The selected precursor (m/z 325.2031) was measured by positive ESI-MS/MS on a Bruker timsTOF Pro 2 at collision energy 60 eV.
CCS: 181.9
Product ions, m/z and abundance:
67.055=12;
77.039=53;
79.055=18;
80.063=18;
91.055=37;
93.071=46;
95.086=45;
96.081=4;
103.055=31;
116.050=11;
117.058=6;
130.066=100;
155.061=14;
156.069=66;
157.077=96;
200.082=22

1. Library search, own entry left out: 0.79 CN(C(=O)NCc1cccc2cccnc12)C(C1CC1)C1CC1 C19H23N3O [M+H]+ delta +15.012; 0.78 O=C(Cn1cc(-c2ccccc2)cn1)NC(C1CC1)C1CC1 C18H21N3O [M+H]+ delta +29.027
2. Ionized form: [M+H]+
3. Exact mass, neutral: 324.1950
4. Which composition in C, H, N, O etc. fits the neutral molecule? C19H24N4O
5. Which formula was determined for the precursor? C19H25N4O+
6. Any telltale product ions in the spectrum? 91.055 = benzyl/tropylium, 77.039 = phenyl
7. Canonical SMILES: CN(C(=O)NCc1ccccc1-n1ccnc1)C(C1CC1)C1CC1
8. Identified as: 3-(dicyclopropylmethyl)-1-{[2-(1H-imidazol-1-yl)phenyl]methyl}-3-methylurea
